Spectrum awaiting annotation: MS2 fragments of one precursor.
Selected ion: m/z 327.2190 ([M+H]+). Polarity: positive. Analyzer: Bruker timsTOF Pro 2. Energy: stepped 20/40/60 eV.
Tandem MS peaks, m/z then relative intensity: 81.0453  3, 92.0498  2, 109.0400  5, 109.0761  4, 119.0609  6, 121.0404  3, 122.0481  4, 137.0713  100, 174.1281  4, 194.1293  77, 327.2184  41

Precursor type [M+H]+; M(neutral) = 327.2190 - 1.0073 = 326.2117 Da.
Within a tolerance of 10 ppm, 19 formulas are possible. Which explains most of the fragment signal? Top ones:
C16H27FN4O2 -0.2 ppm, 100%
C11H28ClFN8 +2.4 ppm, 93%
C19H26N4O +3.3 ppm, 100%
C16H30N4OS -7.1 ppm, 100%
Equal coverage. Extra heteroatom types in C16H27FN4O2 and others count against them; C19H26N4O stands (+3.3 ppm, RDBE 9).
Major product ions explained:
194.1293 C10H16N3O+, loss of C9H11N
137.0713 C7H9N2O+, loss of C12H18N2
122.0481 C6H6N2O+, loss of C13H21N2
119.0609 C7H7N2+, loss of C12H20N2O
109.0400 C5H5N2O+, loss of C14H22N2
Suggested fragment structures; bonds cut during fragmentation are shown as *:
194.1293 *C(C)CNC(=O)c1cn[nH]c1C(C)C
137.0713 *C(=O)c1cn[nH]c1C(C)C
Note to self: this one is CC(C)c1[nH]ncc1C(=O)NCC(C)N1CCc2ccccc2C1, C19H26N4O.
